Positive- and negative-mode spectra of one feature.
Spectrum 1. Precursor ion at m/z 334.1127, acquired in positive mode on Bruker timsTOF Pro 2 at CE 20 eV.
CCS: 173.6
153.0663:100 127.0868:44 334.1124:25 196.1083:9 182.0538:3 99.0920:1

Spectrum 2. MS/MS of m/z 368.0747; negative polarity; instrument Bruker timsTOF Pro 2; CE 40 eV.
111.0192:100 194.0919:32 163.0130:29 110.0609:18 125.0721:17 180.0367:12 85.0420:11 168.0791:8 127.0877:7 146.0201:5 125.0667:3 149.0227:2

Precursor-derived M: 333.1054 from 334.1127 as [M+H]+; 333.1053 from 368.0747 as [M+Cl]-.
Empirical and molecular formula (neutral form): C12H14F3N5O3. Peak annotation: from the [M+H]+ precursor, 196.1083 C9H14N3O2+, 182.0538 C5H7F3N3O+, 153.0663 C7H9N2O2+, 127.0868 C6H11N2O+. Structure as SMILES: CC(C)c1cc(NC(=O)NC(C)c2nc(C(F)(F)F)no2)no1. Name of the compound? 3-[5-(propan-2-yl)-1,2-oxazol-3-yl]-1-{1-[3-(trifluoromethyl)-1,2,4-oxadiazol-5-yl]ethyl}urea.
